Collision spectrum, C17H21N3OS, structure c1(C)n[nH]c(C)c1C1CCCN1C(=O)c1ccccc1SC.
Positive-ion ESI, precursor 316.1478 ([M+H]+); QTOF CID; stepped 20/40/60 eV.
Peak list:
peak 123.027 / 5; peak 151.022 / 100; peak 220.080 / 7
